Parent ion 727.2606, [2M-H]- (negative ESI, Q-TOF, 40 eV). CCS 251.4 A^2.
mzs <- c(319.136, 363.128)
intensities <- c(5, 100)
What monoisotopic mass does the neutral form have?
364.1347
So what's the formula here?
C17H18F2N4O3
MS2 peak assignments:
363.128 C17H17F2N4O3-
